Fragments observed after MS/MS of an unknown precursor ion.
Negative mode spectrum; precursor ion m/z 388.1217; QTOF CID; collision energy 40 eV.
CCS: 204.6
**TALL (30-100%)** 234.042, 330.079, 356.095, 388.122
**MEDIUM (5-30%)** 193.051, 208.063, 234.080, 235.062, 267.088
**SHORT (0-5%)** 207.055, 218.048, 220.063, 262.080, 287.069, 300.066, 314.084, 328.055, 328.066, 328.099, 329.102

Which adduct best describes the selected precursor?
[M-H]-
Proposed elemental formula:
C21H16FN5O2
Deduced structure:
COCCn1c(NC(=O)c2ccc(F)cc2)c(C#N)c2nc3ccccc3nc21
